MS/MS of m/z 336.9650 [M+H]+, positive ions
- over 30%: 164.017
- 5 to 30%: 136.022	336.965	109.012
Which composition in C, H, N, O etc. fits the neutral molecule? C13H9BrN2O2S. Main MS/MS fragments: 164.017 C8H6NOS+, 136.022 C7H6NS+. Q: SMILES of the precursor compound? O=c1ccc(Br)cn1Cc1coc(-c2cccs2)n1. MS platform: Bruker timsTOF Pro 2. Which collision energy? 20 eV. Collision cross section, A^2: 161.9.
